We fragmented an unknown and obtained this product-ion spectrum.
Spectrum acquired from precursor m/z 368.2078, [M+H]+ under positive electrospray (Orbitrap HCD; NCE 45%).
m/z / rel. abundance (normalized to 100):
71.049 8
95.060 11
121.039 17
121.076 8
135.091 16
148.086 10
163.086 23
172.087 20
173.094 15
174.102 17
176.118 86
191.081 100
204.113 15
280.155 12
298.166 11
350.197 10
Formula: C20H25N5O2
Groups: amide, pyridine, piperidine
Smiles: CC(C)C(=O)Nc1cc(C(=O)Nc2cccnc2N2CCCCC2)ccn1
